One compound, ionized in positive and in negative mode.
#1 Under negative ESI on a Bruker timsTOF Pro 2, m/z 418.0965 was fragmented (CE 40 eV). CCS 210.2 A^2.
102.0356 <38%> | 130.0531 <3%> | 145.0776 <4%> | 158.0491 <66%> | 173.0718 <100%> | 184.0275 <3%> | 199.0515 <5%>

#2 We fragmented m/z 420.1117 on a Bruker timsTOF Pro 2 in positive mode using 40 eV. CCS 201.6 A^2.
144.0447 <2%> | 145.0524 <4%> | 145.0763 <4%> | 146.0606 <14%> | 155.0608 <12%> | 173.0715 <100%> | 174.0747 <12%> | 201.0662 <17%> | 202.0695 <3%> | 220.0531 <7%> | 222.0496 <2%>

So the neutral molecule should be 419.1038 from 418.0965 as [M-H]-, 419.1044 from 420.1117 as [M+H]+.
formula	C23H18ClN3O3
fragments	from the [M-H]- precursor, 199.0515 C11H7N2O2-; 173.0718 C10H9N2O-; 145.0776 C9H9N2-; 102.0356 C7H4N-
smiles	Cn1nc(CC(=O)Nc2ccc(Oc3ccccc3Cl)cc2)c2ccccc2c1=O
